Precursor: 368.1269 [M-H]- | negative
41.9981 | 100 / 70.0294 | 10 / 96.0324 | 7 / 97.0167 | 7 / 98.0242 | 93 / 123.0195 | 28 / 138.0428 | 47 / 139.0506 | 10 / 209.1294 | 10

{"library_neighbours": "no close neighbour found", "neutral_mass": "369.1358", "formula": "C16H23N3O5S", "fragments": "209.1294 C11H17N2O2-; 139.0506 C6H7N2O2-; 138.0428 C6H6N2O2-; 123.0195 C5H3N2O2-; 98.0242 C4H4NO2-; 96.0324 C4H4N2O-; 70.0294 C3H4NO-; 41.9981 CNO-", "diagnostic_ions": "41.9981 = cyanate", "groups": "amide, lactam, sulfonamide", "smiles": "Cc1noc(C)c1S(=O)(=O)NC(=O)C1CC(=O)N(C2CCCCC2)C1", "instrument": "Orbitrap ID-X", "collision_energy": "60% (normalized)"}
